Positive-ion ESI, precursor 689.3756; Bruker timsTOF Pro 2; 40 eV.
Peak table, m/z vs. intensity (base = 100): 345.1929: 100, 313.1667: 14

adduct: [2M+H]+
formula: C18H24N4O3
smiles: COCCN1C(=O)NC2CN(CCOc3ccccc3C#N)CCC21
name: 2-{2-[(3aR,7aS)-1-(2-methoxyethyl)-2-oxo-octahydro-1H-imidazo[4,5-c]pyridin-5-yl]ethoxy}benzonitrile
